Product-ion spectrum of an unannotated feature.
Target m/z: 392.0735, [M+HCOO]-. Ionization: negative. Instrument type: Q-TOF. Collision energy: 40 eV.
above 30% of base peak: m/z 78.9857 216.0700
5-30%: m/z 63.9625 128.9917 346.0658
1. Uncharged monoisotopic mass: 347.0758
2. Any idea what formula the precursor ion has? C16H20ClFNO5S-
3. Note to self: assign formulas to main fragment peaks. 216.0700 C9H14NO3S-; 128.9917 C6H3ClF-; 78.9857 CH3O2S-
4. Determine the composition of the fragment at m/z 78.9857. CH3O2S-
5. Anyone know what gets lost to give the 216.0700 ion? C7H6ClFO2
6. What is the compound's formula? C15H19ClFNO3S
7. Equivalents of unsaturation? 6
8. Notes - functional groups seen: amide; benzene ring; aryl fluoride; aryl chloride
9. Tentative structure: CS(=O)(=O)CC1CCC(NC(=O)c2ccc(F)cc2Cl)CC1
